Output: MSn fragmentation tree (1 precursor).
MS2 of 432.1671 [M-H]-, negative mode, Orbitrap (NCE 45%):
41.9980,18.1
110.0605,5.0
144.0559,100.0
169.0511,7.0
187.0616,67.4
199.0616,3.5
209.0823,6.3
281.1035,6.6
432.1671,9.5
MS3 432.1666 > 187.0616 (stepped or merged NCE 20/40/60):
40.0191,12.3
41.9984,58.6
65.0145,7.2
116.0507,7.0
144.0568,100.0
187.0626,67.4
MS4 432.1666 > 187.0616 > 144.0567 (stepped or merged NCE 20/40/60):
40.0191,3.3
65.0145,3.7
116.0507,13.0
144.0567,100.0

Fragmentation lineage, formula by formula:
C23H22N5O4- -(C14H15NO3)-> C9H7N4O- -(CHNO)-> C8H6N3-
Q: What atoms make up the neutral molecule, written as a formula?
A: C23H23N5O4
Q: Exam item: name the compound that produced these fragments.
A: N-[(2H-1,3-BENZODIOXOL-5-YL)METHYL]-1-[5-(PYRIDIN-4-YL)-1H-PYRAZOLE-3-CARBONYL]PIPERIDINE-3-CARBOXAMIDE
Q: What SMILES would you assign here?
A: O=C(NCc1ccc2c(c1)OCO2)C1CCCN(C(=O)c2cc(-c3ccncc3)n[nH]2)C1
